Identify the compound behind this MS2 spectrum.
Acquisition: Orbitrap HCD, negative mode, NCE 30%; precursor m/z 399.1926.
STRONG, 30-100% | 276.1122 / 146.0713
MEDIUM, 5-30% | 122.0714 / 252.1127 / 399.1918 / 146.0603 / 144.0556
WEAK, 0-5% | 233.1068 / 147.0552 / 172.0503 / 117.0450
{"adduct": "[M-H]-", "formula": "C23H24N6O", "smiles": "Cc1cc(C)nc(NC(Cc2ccccc2)C(=O)NCc2nc3ccccc3[nH]2)n1"}
